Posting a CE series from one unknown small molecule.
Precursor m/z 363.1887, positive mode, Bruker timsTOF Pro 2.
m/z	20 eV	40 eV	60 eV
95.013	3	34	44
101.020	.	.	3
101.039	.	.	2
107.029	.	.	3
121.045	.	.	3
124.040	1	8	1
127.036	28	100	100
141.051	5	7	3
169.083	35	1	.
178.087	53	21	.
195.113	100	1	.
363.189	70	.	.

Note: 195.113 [C10H15N2O2+] is the top peak at low CE, replaced by 127.036 [C7H5F2+] once the energy is high.
Q: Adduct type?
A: [M+H]+
Q: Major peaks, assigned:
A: 195.113 C10H15N2O2+, 178.087 C10H12NO2+, 169.083 C10H11F2+, 127.036 C7H5F2+, 95.013 C5H3O2+
Q: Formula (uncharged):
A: C20H24F2N2O2
Q: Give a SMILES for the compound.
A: CC(C)C(NC1CCN(C(=O)c2ccco2)CC1)c1cc(F)ccc1F
